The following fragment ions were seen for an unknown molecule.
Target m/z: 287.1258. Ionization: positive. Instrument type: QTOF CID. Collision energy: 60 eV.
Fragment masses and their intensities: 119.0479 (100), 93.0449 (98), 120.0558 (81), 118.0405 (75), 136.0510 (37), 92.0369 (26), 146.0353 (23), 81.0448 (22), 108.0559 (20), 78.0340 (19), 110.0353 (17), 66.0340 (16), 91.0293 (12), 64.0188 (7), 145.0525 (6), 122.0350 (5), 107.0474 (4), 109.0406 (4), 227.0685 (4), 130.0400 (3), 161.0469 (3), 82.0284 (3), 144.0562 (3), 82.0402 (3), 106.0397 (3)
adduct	[M+H]+
formula	C13H14N6O2
smiles	COCCn1ccc(NC(=O)c2ccc3nncn3c2)n1
